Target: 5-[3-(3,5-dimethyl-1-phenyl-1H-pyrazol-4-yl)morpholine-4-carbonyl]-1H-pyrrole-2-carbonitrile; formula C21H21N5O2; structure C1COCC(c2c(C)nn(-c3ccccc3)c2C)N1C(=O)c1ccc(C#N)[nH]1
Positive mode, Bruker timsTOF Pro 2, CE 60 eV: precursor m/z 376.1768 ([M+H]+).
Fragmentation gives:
77.039 [100]
86.061 [104]
117.058 [246]
118.066 [479]
130.066 [117]
131.073 [74]
132.081 [119]
133.078 [72]
144.082 [117]
146.098 [64]
171.093 [74]
173.108 [1000]
174.101 [156]
182.086 [67]
185.109 [233]
197.108 [70]
199.124 [62]
215.119 [851]
258.162 [184]
Collision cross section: 196.7
